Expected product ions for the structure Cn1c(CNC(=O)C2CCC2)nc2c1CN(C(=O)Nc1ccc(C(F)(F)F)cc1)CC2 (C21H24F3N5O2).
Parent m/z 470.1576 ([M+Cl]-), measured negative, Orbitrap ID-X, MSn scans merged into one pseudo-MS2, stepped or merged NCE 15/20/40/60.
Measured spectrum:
41.998: 47 <CNO-> / 98.061: 46 <C5H8NO-> / 133.065: 33 <C7H7N3-> / 134.073: 5 <C7H8N3-> / 148.088: 62 <C8H10N3-> / 160.038: 20 <C7H5F3N-> / 166.011: 5 <C8H2F2NO-> / 186.017: 26 <C8H3F3NO-> / 245.140: 6 <C13H17N4O-> / 247.156: 9 <C13H19N4O-> / 434.181: 100 <C21H23F3N5O2-> / 470.158: 12
